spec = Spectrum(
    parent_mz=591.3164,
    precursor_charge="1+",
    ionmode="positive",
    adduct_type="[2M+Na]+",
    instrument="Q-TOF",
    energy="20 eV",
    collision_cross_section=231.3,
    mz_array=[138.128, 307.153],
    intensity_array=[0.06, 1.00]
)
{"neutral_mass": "284.1637", "formula": "C16H20N4O", "precursor_ion": "C32H40N8NaO2+", "fragments": "307.153 C16H20N4NaO+; 138.128 C9H16N+", "groups": "tertiary amine; pyridine; pyrrolidine", "smiles": "c1ccc(-c2noc(C3CCCN3C3CCCC3)n2)nc1"}
